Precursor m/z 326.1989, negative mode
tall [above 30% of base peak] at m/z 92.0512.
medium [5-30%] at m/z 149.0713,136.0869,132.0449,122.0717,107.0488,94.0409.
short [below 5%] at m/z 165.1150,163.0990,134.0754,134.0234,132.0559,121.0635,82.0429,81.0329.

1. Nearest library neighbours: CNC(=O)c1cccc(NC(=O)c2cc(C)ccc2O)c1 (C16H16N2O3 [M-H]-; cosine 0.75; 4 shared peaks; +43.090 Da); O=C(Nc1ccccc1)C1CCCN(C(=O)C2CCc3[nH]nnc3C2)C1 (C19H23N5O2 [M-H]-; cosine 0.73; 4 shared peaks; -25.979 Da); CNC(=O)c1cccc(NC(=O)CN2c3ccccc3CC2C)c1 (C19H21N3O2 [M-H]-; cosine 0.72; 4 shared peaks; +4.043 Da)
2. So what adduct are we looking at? [M-H]-
3. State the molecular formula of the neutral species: C18H25N5O
4. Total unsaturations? 9
5. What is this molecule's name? N-phenyl-2-{3-[4-(propan-2-yl)-4H-1,2,4-triazol-3-yl]piperidin-1-yl}acetamide
6. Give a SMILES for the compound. CC(C)n1cnnc1C1CCCN(CC(=O)Nc2ccccc2)C1
7. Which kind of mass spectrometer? Bruker timsTOF Pro 2
8. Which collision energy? 60 eV
9. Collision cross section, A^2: 190.9
